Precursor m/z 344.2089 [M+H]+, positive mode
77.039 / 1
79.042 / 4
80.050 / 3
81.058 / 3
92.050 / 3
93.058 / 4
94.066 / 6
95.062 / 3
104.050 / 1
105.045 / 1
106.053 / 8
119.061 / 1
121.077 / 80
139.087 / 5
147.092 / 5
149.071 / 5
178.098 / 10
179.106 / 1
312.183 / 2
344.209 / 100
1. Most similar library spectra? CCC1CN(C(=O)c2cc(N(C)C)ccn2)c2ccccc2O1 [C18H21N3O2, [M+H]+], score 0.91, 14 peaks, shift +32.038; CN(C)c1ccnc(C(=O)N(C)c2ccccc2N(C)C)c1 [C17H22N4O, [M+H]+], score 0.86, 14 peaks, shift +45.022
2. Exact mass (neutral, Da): 343.2008
3. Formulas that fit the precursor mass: C10H27ClFN9O (+1.5 ppm), C18H25N5O2 (+2.3 ppm), C13H31FN3O4P (-5.8 ppm), C11H30FN7S2 (+8.2 ppm); 28 CHNOPSFCl formulas within 10 ppm
4. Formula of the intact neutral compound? C18H25N5O2
5. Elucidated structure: COCC1CN(C(=O)c2cc(N(C)C)ccn2)CC1c1cnn(C)c1
6. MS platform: Bruker timsTOF Pro 2
7. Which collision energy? 20/40/60 eV combined
8. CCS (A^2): 189.2
